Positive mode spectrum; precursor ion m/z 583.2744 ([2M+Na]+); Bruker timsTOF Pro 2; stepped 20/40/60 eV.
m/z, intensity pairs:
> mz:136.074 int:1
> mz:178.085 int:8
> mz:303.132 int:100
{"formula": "C14H20N2O4", "fragments": "303.132 C14H20N2NaO4+, 178.085 C8H13NNaO2+", "smiles": "Cn1cccc1C(=O)N(CCC(=O)O)CC1CCCO1"}
